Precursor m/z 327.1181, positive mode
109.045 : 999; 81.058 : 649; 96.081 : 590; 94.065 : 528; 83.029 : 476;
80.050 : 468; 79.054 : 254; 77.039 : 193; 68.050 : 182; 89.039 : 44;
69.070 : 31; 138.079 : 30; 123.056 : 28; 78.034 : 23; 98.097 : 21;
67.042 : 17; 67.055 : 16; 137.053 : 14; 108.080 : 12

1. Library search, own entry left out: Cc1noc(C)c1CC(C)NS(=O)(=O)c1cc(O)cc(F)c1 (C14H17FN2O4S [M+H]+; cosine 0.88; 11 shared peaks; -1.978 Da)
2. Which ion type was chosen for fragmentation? [M+H]+
3. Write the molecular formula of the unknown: C15H19FN2O3S
4. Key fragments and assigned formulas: 109.045 C7H6F+; 96.081 C6H10N+; 94.065 C6H8N+; 81.058 C5H7N+; 80.050 C5H6N+
5. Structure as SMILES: Cc1cc(S(=O)(=O)NCc2ncc(C(C)(C)C)o2)ccc1F
6. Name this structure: N-[(5-tert-butyl-1,3-oxazol-2-yl)methyl]-4-fluoro-3-methylbenzene-1-sulfonamide
7. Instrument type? Bruker timsTOF Pro 2
8. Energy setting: 60 eV
9. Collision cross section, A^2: 180.8
